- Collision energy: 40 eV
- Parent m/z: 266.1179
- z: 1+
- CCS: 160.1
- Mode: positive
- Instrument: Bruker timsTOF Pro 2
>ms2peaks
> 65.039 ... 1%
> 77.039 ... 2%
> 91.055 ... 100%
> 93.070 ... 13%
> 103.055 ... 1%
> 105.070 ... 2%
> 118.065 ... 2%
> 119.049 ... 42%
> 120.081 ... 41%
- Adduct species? [M+H-H2O]+
- Formulas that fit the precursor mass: C17H17NO3 (+1.2 ppm), C10H23ClN3O2P (-1.6 ppm), C11H23Cl2N3O (-2.2 ppm), C8H22N5O2PS (-7.0 ppm); 26 CHNOPSFCl formulas within 10 ppm
- Anyone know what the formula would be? C17H17NO3
- What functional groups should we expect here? amide; alcohol; benzene ring
- Report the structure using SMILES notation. C(=O)(NCc1ccccc1CO)C1COc2ccccc21
- Proposed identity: N-{[2-(hydroxymethyl)phenyl]methyl}-2,3-dihydro-1-benzofuran-3-carboxamide
